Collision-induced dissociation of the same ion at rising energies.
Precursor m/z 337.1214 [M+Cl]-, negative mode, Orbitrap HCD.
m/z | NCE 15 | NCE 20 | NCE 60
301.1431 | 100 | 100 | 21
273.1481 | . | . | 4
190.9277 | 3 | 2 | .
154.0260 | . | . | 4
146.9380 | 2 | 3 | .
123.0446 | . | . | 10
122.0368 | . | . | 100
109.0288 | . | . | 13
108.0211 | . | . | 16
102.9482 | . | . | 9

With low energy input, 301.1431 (C18H21O4-) is the prominent product ion; with high energy input, 122.0368 (C7H6O2-) is.
{"fragments": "301.1431 C18H21O4-; 123.0446 C7H7O2-; 122.0368 C7H6O2-; 109.0288 C6H5O2-; 108.0211 C6H4O2-", "formula": "C18H22O4", "class": "Lignans, neolignans and related compounds > Dibenzylbutane lignans", "smiles": "CC(Cc1ccc(O)c(O)c1)C(C)Cc1ccc(O)c(O)c1", "name": "Masoprocol", "main_family": "Zygophyllaceae"}
